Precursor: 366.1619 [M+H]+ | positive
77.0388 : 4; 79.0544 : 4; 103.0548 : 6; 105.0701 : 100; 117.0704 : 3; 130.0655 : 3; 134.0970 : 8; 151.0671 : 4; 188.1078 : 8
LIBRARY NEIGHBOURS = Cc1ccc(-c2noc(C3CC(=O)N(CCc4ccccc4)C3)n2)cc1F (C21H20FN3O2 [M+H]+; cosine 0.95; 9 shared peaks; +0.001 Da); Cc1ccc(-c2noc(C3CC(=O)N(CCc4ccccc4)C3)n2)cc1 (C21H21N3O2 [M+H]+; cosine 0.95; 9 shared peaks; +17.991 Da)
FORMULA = C21H20FN3O2
PRECURSOR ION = C21H21FN3O2+
FRAGMENTS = 151.0671 C8H8FN2+, 105.0701 C8H9+, 103.0548 C8H7+, 79.0544 C6H7+, 77.0388 C6H5+
DIAGNOSTIC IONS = 77.0388 = phenyl
SMILES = Cc1cc(-c2noc(C3CC(=O)N(CCc4ccccc4)C3)n2)ccc1F
INSTRUMENT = Bruker timsTOF Pro 2
COLLISION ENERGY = 40 eV
CCS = 187.9
